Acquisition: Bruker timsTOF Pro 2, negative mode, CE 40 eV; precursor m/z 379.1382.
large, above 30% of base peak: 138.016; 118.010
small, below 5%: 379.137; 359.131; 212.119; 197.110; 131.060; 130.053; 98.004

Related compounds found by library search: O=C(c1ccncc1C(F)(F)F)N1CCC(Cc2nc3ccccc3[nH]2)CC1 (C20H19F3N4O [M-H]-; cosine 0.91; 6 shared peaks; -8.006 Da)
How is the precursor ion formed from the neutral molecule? [M-H]-
Molecular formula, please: C21H18F2N4O
Note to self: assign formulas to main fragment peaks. 359.131 C21H16FN4O-, 138.016 C7H2F2N-, 118.010 C7HFN-
Structure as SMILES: N#Cc1cc(F)c(C(=O)N2CCC(Cc3nc4ccccc4[nH]3)CC2)c(F)c1
